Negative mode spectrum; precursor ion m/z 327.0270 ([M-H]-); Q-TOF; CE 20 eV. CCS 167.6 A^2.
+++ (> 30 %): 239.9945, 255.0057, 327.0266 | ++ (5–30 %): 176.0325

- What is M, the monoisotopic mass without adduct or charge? 328.0341
- Candidate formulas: C10H11F3N2O5S (+0.6 ppm), C7H16Cl2F2N4O2S (+1.1 ppm), C9H10F2N2O9 (-3.5 ppm), C12H12ClF3O5 (+5.3 ppm), C19H5F5 (+9.6 ppm); 113 CHNOPSFCl formulas within 10 ppm
- Top-ranked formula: C10H11F3N2O5S
- Write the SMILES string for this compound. CC(NS(=O)(=O)c1ccc(OCC(F)(F)F)nc1)C(=O)O
